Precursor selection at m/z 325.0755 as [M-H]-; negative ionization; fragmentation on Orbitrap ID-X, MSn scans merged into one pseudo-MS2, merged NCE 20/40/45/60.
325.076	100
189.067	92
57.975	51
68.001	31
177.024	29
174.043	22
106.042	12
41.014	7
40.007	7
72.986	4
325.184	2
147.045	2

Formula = C16H14N4O2S
Precursor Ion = C16H13N4O2S-
Fragments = 177.024 C7H5N4S-, 106.042 C7H6O-
Smiles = COc1ccc(CC(=O)Nc2nnc(-c3cccnc3)s2)cc1
Name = EiM08-38386
